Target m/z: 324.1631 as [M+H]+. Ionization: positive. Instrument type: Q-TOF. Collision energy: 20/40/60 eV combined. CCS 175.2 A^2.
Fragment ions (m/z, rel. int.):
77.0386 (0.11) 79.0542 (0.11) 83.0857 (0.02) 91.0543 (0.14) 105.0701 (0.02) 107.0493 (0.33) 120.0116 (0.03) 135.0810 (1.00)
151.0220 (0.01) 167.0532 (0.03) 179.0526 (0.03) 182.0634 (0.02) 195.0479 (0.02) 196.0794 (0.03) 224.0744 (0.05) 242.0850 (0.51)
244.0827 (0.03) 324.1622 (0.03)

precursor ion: C17H26NO3S+
diagnostic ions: 91.0543 = benzyl/tropylium, 77.0386 = phenyl
formula: C17H25NO3S
groups: amide, benzene ring
smiles: CCOc1cccc(CNC(=O)CS(=O)C2CCCCC2)c1
